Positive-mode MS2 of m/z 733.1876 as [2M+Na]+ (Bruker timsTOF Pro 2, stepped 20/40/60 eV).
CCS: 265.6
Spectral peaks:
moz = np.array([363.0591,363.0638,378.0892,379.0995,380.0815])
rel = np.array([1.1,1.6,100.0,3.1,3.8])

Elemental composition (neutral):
C18H17N3O3S
What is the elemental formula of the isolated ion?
C36H34N6NaO6S2+
